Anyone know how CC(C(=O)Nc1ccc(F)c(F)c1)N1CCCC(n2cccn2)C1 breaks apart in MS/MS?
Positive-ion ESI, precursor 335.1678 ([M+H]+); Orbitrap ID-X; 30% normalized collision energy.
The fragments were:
BIG PEAKS (> 30 %)	110.096, 267.131
MID-SIZE PEAKS (5–30 %)	84.080, 112.075, 126.091, 138.091, 139.099, 178.134
